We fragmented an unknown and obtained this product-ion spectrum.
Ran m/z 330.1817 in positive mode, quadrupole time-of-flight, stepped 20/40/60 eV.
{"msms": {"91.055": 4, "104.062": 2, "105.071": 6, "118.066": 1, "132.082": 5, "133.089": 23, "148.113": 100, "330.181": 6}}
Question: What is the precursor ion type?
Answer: [M+H]+
Question: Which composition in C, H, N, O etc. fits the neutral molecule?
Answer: C18H23N3O3
Question: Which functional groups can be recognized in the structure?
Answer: amide, alcohol, tertiary amine, benzene ring
Question: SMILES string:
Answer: CN(C)C(Cc1ccccc1)C(=O)N1CC(c2cc(CO)on2)C1
Question: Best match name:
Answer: 2-(dimethylamino)-1-{3-[5-(hydroxymethyl)-1,2-oxazol-3-yl]azetidin-1-yl}-3-phenylpropan-1-one
